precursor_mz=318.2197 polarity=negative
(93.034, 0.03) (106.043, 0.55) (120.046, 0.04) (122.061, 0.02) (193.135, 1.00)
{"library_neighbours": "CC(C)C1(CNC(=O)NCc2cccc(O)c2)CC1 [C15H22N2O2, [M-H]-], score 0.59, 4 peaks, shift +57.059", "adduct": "[M-H]-", "neutral_mass": "319.2260", "candidate_formulas": "C15H30FN3O3 (-0.4 ppm), C18H29N3O2 (+3.1 ppm), C11H26FN9O (+8.0 ppm), C13H27F2N7 (-8.2 ppm), C23H29N (-9.5 ppm); 10 CHNOPSFCl formulas within 10 ppm", "formula": "C18H29N3O2", "fragments": "193.135 C11H17N2O-, 120.046 C7H6NO-, 93.034 C6H5O-", "rdbe": "6", "smiles": "CN(C)CCN(Cc1cccc(O)c1)C(=O)NCC1CCCC1", "instrument": "Bruker timsTOF Pro 2", "collision_energy": "40 eV", "ccs": "185.7"}
